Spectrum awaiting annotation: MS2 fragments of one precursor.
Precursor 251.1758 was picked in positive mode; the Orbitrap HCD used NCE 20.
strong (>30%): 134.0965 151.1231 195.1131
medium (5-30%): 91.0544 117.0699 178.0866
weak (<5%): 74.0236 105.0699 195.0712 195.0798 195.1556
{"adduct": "[M+H]+", "formula": "C14H22N2O2", "smiles": "NC(CNC(=O)OC(C)(C)C)Cc1ccccc1"}
